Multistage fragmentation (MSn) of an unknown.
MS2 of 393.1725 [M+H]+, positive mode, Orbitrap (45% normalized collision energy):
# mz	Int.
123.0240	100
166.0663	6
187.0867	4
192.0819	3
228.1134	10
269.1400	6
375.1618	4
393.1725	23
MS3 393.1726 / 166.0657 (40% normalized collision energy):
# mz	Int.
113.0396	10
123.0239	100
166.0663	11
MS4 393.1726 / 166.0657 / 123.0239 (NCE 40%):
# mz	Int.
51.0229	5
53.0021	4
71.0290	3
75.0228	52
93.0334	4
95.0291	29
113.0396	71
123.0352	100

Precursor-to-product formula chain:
C22H22FN4O2+, minus C13H13N3O gives C9H9FNO+, minus C2H5N gives C7H4FO+
FORMULA	C22H21FN4O2
SMILES	COc1ccc(-c2ccc(N3CCN(C(=O)c4cccc(F)c4)CC3)nn2)cc1
